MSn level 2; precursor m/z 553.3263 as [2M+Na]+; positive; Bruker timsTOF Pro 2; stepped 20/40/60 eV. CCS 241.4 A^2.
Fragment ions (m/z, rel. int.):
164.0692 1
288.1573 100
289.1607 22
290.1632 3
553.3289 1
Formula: C15H23NO3
Fragments: 288.1573 C15H23NNaO3+
Groups: amide
Smiles: O=C(C1CCCOC1)N1CC2(CCCO2)C1C1CC1
Name: 1-cyclopropyl-2-(oxane-3-carbonyl)-5-oxa-2-azaspiro[3.4]octane
